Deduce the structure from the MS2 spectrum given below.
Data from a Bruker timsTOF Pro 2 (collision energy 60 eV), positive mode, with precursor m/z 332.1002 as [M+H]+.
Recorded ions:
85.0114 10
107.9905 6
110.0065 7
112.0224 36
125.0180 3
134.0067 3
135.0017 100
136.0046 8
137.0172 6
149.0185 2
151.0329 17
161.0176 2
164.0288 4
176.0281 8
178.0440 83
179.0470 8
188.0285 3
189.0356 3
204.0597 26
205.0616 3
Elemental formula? C15H17N5S2
Proposed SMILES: c1nc(N2CCN(CCc3cscn3)CC2)c2ccsc2n1
